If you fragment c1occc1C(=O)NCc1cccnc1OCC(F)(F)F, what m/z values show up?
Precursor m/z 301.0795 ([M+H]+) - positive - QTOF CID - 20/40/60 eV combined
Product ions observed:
big peaks (30-100%): m/z 190.048 [C8H7F3NO+] 92.050 [C6H6N+]
mid-size peaks (5-30%): m/z 95.013 [C5H3O2+] 301.080 [C13H12F3N2O3+] 178.048 [C7H7F3NO+] 162.053 [C7H7F3N+] 110.040
small peaks (0-5%): m/z 65.039 142.047 [C7H6F2N+] 124.040 78.034 [C5H4N+] 123.056 [C6H7N2O+] 110.022
Collision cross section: 159.2
